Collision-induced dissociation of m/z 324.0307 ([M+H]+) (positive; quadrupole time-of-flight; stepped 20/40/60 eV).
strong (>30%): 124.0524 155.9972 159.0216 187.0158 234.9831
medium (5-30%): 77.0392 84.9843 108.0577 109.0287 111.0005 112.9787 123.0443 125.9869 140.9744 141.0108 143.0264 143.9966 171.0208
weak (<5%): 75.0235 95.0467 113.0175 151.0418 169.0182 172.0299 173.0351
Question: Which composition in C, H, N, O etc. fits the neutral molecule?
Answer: C11H14ClNO6S
Question: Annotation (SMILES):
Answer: c1(Cl)cc(S(=O)(=O)N(C)CC(=O)O)c(OC)cc1OC
